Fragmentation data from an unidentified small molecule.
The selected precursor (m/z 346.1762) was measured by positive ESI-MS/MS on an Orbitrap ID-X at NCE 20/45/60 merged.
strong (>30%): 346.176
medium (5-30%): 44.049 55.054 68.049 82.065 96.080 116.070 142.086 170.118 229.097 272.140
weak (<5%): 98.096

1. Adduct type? [M+H]+
2. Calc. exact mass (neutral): 345.1689
3. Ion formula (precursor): C18H24N3O4+
4. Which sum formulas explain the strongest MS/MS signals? 170.118 C9H16NO2+; 142.086 C7H12NO2+; 116.070 C5H10NO2+; 96.080 C6H10N+; 44.049 C2H6N+
5. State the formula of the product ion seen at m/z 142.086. C7H12NO2+
6. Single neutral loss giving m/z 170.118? C9H8N2O2
7. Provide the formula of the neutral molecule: C18H23N3O4
8. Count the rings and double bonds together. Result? 9
9. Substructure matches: ester, imide, tertiary amine, urea, benzene ring, piperidine
10. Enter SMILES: CCOC(=O)CN1CCC(N2CC(=O)N(c3ccccc3)C2=O)CC1
